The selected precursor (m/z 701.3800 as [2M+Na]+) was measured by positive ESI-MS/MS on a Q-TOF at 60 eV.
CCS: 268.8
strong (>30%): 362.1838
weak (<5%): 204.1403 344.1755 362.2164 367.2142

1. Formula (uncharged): C20H25N3O2
2. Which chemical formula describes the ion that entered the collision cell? C40H50N6NaO4+
3. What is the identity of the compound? N-[1-benzyl-4-(hydroxymethyl)piperidin-3-yl]-5-methylpyridine-2-carboxamide
4. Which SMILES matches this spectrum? Cc1ccc(C(=O)NC2CN(Cc3ccccc3)CCC2CO)nc1
